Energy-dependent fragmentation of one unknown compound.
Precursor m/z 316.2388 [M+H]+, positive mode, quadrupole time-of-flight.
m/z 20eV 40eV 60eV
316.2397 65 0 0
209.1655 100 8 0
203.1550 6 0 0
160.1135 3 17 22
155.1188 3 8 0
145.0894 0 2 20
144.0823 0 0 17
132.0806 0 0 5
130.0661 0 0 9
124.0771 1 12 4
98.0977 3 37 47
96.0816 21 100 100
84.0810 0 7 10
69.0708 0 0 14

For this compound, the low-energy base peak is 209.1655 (C12H21N2O+) and the high-energy base peak is 96.0816 (C6H10N+).
fragments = 209.1655 C12H21N2O+, 160.1135 C11H14N+, 145.0894 C10H11N+, 144.0823 C10H10N+, 124.0771 C7H10NO+, 98.0977 C6H12N+, 96.0816 C6H10N+, 84.0810 C5H10N+
formula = C19H29N3O
smiles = Cc1ccc(NC2CCN(CC(=O)NC3CCCC3)CC2)cc1
